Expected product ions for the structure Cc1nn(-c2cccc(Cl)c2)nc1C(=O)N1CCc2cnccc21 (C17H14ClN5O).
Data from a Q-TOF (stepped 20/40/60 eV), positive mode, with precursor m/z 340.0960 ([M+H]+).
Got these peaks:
strong (>30%): 220.0277 340.0973
medium (5-30%): 99.0003 111.0001 123.9956 151.0060
weak (<5%): 115.0297 116.0364 119.0610 123.0001 137.0155
Collision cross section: 186.2
